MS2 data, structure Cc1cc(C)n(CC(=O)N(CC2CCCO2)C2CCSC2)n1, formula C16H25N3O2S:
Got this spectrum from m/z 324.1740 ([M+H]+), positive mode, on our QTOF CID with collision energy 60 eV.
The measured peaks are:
| m/z | rel. int. |
|---|---|
| 68.0496 | 15 |
| 79.0543 | 13 |
| 80.0497 | 6 |
| 82.0651 | 12 |
| 85.0106 | 16 |
| 87.0264 | 62 |
| 109.0765 | 100 |
Ion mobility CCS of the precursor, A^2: 177.0
